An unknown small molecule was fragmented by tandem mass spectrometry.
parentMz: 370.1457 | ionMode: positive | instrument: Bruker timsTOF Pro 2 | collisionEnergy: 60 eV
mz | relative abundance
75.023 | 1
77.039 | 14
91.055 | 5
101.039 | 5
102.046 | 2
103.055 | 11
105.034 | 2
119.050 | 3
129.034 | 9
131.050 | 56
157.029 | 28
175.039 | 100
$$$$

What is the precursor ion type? [M+H]+
So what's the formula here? C21H20FNO4
Proposed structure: c1cc(F)ccc1OC1CCN(Cc2ccc3oc(C(=O)O)cc3c2)CC1
Name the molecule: 5-{[4-(4-fluorophenoxy)piperidin-1-yl]methyl}-1-benzofuran-2-carboxylic acid
